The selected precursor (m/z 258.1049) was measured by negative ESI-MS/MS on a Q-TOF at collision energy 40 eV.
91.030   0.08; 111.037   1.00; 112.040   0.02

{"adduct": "[M-H]-", "neutral_mass": "259.1121", "formula": "C14H14FN3O", "smiles": "CC(NC(=O)Nc1ccncc1F)c1ccccc1", "name": "3-(3-fluoropyridin-4-yl)-1-[(1S)-1-phenylethyl]urea"}
